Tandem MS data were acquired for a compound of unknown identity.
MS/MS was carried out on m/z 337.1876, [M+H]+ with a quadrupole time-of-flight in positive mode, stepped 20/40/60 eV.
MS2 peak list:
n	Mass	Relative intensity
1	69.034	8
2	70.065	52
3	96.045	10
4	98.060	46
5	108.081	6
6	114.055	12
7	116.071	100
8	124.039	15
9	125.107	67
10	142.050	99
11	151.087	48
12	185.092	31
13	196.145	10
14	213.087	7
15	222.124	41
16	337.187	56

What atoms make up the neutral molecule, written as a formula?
C16H24N4O4
Annotation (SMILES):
CC(NC(=O)N1CCC(C(=O)O)C1)c1nc(C2CCCCC2)no1
